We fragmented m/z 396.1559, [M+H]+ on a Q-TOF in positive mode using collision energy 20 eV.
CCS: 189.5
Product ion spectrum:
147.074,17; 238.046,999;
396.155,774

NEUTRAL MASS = 395.1479
CANDIDATE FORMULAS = C14H27ClN5O4P (-0.7 ppm), C19H23F2N3O2S (+1.8 ppm), C16H22ClN7O3 (+3.4 ppm), C20H22N5O2P (-6.3 ppm), C14H21ClF3N7O (+9.6 ppm); 126 CHNOPSFCl formulas within 10 ppm
FORMULA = C19H23F2N3O2S
PRECURSOR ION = C19H24F2N3O2S+
GROUPS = sulfonamide; benzene ring; pyrazole
SMILES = CCc1ccc(C2=CCN(S(=O)(=O)c3c(C(F)F)c(C)nn3C)CC2)cc1
